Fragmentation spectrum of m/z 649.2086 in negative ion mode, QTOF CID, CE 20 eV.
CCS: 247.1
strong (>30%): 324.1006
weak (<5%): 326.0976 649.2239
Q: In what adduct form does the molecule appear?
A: [2M-H]-
Q: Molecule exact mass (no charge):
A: 325.1081
Q: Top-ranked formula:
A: C16H20ClNO4
Q: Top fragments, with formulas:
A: 324.1006 C16H19ClNO4-
